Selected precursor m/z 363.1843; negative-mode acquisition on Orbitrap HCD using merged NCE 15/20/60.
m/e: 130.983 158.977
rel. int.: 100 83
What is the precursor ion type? [M+Cl]-. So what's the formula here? C20H28N2O2.
